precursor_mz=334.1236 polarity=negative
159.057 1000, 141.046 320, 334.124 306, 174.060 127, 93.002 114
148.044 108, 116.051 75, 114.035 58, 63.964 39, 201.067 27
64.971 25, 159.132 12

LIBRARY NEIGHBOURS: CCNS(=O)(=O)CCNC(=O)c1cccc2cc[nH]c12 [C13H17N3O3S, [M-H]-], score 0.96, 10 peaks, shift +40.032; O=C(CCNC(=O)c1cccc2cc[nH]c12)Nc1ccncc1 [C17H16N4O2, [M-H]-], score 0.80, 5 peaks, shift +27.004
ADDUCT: [M-H]-
NEUTRAL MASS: 335.1304
FORMULA: C16H21N3O3S
PRECURSOR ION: C16H20N3O3S-
SMILES: O=C(NCCS(=O)(=O)NCC1CCC1)c1cccc2cc[nH]c12
INSTRUMENT: Bruker timsTOF Pro 2
COLLISION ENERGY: 20/40/60 eV combined
CCS: 170.7
